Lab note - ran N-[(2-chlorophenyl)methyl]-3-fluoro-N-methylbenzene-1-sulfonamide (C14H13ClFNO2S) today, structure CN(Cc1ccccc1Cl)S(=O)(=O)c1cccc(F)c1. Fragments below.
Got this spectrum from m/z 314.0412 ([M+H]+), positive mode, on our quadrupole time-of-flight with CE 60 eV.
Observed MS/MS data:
m/e	Intensity	label
63.0224	2
65.0382	2
72.9838	3
89.0387	51	C7H5+
90.0464	9	C7H6+
90.0490	3
99.0012	13
125.0158	100	C7H6Cl+
